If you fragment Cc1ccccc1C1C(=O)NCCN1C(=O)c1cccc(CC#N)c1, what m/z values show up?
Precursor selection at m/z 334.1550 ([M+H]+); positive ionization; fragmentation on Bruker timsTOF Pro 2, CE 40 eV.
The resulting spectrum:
Major	144.0453 [C9H6NO+]
Moderate	116.0502 [C8H6N+],187.0874 [C11H11N2O+]
Minor	120.0814 [C8H10N+],89.0391 [C7H5+]
Collision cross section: 174.7
